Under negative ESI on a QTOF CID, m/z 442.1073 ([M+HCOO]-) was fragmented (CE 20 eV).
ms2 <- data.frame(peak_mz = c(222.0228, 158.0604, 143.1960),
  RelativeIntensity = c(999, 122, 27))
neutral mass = 397.1096
precursor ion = C21H20N3O6S-
fragments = 222.0228 C10H8NO3S-
formula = C20H19N3O4S
rdbe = 13
groups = lactam; methoxy; sulfonamide; benzene ring; pyridine; piperazine
smiles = COc1ccc(S(=O)(=O)N2CCNC(=O)C2c2ccccc2)c2cccnc12
